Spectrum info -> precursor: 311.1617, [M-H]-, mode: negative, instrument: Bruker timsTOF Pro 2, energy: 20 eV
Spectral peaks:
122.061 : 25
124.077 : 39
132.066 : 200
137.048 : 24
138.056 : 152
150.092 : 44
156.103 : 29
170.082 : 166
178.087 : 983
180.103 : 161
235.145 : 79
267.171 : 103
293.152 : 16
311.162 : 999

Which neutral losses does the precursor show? CO2 (carbon dioxide) to 267.171. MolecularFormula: C15H24N2O5. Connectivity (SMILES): COCCN(CC(=O)O)C(=O)C1CC(=O)N(C2CCCC2)C1.
